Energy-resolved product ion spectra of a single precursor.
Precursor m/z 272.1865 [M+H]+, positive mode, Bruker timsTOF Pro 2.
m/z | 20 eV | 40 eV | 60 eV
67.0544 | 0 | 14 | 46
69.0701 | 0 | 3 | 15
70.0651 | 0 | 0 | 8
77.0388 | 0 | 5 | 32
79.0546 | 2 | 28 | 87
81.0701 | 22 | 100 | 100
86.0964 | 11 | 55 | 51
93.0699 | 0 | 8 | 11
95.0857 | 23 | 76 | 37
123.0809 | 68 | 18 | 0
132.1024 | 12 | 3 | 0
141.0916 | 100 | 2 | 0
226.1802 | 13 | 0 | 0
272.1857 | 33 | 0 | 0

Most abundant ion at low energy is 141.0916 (C8H13O2+); at high energy it is 81.0701 (C6H9+).
Assigned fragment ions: 226.1802 C13H24NO2+, 141.0916 C8H13O2+, 132.1024 C6H14NO2+, 123.0809 C8H11O+, 95.0857 C7H11+, 93.0699 C7H9+, 86.0964 C5H12N+, 81.0701 C6H9+
What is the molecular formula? C14H25NO4
Structure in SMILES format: CC1CCC(CCC(=O)NC(C(=O)O)C(C)(C)C)O1
